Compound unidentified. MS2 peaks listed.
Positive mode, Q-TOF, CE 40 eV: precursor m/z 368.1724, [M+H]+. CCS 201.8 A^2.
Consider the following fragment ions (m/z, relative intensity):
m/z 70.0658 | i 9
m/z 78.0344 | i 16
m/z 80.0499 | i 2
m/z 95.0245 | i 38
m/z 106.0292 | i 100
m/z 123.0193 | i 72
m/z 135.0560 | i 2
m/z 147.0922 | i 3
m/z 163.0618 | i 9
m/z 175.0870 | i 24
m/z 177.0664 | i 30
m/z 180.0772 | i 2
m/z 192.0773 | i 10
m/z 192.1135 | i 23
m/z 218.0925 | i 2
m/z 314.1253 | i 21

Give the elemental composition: C19H21N5O3. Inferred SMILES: O=C(NC1CCN(C(=O)c2ccncc2)C1)c1cnc(OCC2CC2)cn1.
